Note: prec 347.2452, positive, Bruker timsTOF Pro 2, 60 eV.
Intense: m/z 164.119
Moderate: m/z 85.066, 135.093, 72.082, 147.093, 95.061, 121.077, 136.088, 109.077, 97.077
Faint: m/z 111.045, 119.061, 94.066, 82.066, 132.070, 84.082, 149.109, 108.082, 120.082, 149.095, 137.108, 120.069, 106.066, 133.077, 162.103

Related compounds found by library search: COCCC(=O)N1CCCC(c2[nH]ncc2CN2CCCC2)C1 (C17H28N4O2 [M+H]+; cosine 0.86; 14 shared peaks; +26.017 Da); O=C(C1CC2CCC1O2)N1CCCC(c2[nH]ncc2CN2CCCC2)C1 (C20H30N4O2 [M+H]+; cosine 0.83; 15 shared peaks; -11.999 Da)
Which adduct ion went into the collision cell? [M+H]+
What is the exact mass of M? 346.2369
Best-fit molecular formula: C19H30N4O2
Degree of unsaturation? 7
What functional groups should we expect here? amide, tertiary amine, piperidine, pyrrolidine, pyrazole
Enter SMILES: CC1CCOC1C(=O)N1CCCC(c2[nH]ncc2CN2CCCC2)C1
Name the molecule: rac-1-[(2R,3S)-3-methyloxolane-2-carbonyl]-3-{4-[(pyrrolidin-1-yl)methyl]-1H-pyrazol-5-yl}piperidine
